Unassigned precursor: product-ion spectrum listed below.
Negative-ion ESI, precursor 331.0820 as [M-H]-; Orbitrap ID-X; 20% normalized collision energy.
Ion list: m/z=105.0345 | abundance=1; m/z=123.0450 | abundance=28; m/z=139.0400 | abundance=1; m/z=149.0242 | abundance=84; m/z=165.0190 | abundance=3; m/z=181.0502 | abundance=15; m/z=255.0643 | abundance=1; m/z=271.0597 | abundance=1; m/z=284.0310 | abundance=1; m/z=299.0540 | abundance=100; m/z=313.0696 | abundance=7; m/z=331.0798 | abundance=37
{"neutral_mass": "332.0896", "precursor_ion": "C17H15O7-", "fragments": "299.0540 C16H11O6-; 149.0242 C8H5O3-; 123.0450 C7H7O2-", "neutral_losses": "CH4O (methanol) to 299.0540", "formula": "C17H16O7", "rdbe": "10", "class": "Benzenoids > Benzene and substituted derivatives > Benzophenones", "np_class": "Polyketides; Aromatic polyketides", "groups": "ester; ketone; phenol; methoxy; benzene ring", "smiles": "COC(=O)c1cc(OC)cc(O)c1C(=O)c1c(O)cc(C)cc1O", "name": "Isosulochrin"}
